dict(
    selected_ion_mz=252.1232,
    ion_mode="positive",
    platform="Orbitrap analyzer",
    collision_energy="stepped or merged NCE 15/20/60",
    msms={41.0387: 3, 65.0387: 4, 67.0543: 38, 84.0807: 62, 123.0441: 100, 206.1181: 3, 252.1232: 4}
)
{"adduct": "[M+H]+", "formula": "C13H17NO4", "smiles": "Cc1cc(C(=O)N(C2CC2)C(C)C(=O)O)oc1C"}
